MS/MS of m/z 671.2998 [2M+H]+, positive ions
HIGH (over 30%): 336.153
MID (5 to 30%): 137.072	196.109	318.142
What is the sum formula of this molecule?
C17H19F2N3O2
Main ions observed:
318.142 C17H18F2N3O+
Which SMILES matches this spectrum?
CC(C)n1cnc(C(=O)N2CC(O)CC2c2cc(F)ccc2F)c1
Instrument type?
Bruker timsTOF Pro 2
CE:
20/40/60 eV combined
CCS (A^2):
254.0
